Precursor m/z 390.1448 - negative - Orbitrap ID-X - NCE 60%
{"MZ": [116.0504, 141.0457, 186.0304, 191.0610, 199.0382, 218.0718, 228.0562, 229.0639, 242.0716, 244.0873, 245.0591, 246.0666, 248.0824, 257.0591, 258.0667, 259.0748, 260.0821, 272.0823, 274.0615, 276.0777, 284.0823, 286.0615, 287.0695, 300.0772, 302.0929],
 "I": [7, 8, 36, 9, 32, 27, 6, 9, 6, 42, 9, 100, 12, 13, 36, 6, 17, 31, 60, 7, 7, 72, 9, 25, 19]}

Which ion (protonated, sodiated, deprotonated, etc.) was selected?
[M-H]-
Computed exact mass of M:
391.1532
Formula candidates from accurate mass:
C15H32ClFNO3PS (+2.0 ppm), C16H26ClN3O6 (+2.7 ppm), C22H21N3O4 (-2.9 ppm), C18H31ClNO2PS (+4.9 ppm); 57 CHNOPSFCl formulas within 5 ppm
Write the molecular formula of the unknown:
C22H21N3O4
Class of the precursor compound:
Benzodiazines
State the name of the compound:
Icotinib
Predicted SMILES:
C#Cc1cccc(Nc2ncnc3cc4c(cc23)OCCOCCOCCO4)c1
